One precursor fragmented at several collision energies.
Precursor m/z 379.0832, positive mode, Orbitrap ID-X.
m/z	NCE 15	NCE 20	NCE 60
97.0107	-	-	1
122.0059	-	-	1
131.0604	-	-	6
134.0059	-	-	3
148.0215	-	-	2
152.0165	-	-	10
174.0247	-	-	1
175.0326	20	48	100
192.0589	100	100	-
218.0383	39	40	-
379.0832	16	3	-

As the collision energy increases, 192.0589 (C9H10N3S+) gives way to 175.0326 (C9H7N2S+) as the dominant ion.
- Ionization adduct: [M+H]+
- What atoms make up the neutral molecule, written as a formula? C17H13F3N4OS
- What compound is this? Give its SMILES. O=C(NCc1nccnc1-c1ccsc1)Nc1ccc(C(F)(F)F)cc1
